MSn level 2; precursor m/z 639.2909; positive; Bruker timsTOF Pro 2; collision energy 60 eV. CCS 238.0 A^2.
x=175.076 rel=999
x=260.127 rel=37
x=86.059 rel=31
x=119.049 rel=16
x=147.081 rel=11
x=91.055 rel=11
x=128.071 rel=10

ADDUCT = [2M+H]+
NEUTRAL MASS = 319.1420
FORMULA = C17H21NO5
GROUPS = carboxylic acid; amide; benzene ring; morpholine
SMILES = O=C(O)CC1COCCN1C(=O)c1cccc(C2CCOC2)c1
